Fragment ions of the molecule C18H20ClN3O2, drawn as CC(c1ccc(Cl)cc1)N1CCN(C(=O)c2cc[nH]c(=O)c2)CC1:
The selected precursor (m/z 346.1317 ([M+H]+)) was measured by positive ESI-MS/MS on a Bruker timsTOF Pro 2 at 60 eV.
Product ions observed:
77.0390 21 C6H5+
94.0295 13 C5H4NO+
101.0395 2 C8H5+
102.0473 4 C8H6+
103.0544 100 C8H7+
110.9998 2 C6H4Cl+
122.0231 9 C6H4NO2+
139.0315 40 C8H8Cl+
Collision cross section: 189.6
